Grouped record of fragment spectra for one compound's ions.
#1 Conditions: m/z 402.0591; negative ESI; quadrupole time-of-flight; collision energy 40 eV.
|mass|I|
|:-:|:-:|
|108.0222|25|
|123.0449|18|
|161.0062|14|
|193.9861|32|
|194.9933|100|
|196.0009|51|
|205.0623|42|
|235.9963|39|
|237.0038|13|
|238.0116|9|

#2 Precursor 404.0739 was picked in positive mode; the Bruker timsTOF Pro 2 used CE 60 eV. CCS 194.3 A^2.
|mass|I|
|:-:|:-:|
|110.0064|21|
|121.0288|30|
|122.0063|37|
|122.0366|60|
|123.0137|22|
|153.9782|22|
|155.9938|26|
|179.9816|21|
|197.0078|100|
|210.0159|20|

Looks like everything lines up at 403.0664 from 402.0591 as [M-H]-; 403.0666 from 404.0739 as [M+H]+ neutral.
FORMULA: C18H17N3O4S2
FRAGMENTS: from the [M-H]- precursor, 238.0116 C9H8N3OS2-; 235.9963 C9H6N3OS2-; 196.0009 C7H6N3S2-; 193.9861 C7H4N3S2-; 123.0449 C7H7O2-
SMILES: COc1ccccc1OCC(=O)Nc1nc(-c2cccs2)c(NC(C)=O)s1
